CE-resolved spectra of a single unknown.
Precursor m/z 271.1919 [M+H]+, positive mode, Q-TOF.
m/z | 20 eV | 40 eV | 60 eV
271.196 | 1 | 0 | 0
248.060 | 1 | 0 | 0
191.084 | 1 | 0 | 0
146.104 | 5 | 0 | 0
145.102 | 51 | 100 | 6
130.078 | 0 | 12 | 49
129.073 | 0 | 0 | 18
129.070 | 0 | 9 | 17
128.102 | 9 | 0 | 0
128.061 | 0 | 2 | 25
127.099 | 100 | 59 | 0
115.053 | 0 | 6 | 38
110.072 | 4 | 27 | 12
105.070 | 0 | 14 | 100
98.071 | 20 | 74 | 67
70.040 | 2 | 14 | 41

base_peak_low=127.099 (C5H11N4+); base_peak_high=105.070 (C8H9+)
{"fragments": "145.102 C11H13+, 130.078 C10H10+, 129.070 C10H9+, 128.061 C10H8+, 127.099 C5H11N4+, 115.053 C9H7+, 110.072 C5H8N3+, 105.070 C8H9+", "formula": "C16H22N4", "smiles": "CCn1cnnc1CNC1c2cc(C)ccc2CC1C"}
